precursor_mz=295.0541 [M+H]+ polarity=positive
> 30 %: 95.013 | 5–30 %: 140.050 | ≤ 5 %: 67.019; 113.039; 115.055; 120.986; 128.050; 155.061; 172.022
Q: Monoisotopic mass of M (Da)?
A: 294.0463
Q: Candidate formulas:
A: C16H10N2O2S (+1.8 ppm), C21H7FO (-4.3 ppm), C6H17ClFN4O2PS (-4.8 ppm), C7H9F2N6O3P (+9.0 ppm); 65 CHNOPSFCl formulas within 10 ppm
Q: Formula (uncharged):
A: C16H10N2O2S
Q: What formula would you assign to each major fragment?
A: 95.013 C5H3O2+
Q: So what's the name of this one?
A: N-(3-cyano-5-phenylthiophen-2-yl)furan-2-carboxamide
Q: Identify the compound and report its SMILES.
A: N#Cc1cc(-c2ccccc2)sc1NC(=O)c1ccco1
Q: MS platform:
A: Bruker timsTOF Pro 2
Q: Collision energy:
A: 60 eV
Q: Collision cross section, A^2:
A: 166.6
